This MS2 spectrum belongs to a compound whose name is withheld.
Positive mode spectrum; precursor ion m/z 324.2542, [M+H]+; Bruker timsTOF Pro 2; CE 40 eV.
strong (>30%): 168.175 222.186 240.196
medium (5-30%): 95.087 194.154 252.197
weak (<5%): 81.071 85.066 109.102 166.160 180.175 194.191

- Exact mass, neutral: 323.2460
- Precursor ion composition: C19H34NO3+
- Major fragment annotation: 252.197 C15H26NO2+, 240.196 C14H26NO2+, 222.186 C14H24NO+, 194.154 C12H20NO+, 168.175 C11H22N+
- What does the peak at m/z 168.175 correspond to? C11H22N+
- Single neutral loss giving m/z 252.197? C4H8O
- So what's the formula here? C19H33NO3
- Calculate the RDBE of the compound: 4
- Does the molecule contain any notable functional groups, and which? amide, piperidine
- SMILES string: C1CCCCCC12CCCN(C(=O)CCOC1CCOCC1)C2
- Name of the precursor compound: 1-{2-azaspiro[5.6]dodecan-2-yl}-3-(oxan-4-yloxy)propan-1-one
